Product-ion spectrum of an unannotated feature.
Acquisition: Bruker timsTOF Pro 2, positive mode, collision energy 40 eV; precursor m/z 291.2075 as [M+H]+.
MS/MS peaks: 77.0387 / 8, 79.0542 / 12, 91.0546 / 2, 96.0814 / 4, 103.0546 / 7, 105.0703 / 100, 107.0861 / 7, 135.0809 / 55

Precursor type [M+H]+; M(neutral) = 291.2075 - 1.0073 = 290.2002 Da.
Note: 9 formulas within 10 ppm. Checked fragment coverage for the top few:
C10H26N8S +0.4 ppm, 11%
C17H26N2O2 +2.7 ppm, 100%
C12H24F2N6 -9.7 ppm, 11%
Assigned: C17H26N2O2; ppm error +2.7; rings + double bonds 6.
Main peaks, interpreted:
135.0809 C9H11O+, loss of C8H16N2O
107.0861 C8H11+, loss of C9H16N2O2
105.0703 C8H9+, loss of C9H18N2O2
103.0546 C8H7+, loss of C9H20N2O2
96.0814 C6H10N+, loss of C11H17NO2
79.0542 C6H7+, loss of C11H20N2O2
77.0387 C6H5+, loss of C11H22N2O2; phenyl
Fragments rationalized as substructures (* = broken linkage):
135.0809 *Cc1cccc(OC)c1C
107.0861 *Cc1cccc(*)c1C
105.0703 *Cc1cccc(*)c1C
103.0546 *Cc1cccc(*)c1C
It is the C17H26N2O2 compound drawn as COc1cccc(CN2CCC(CNC(C)=O)CC2)c1C.
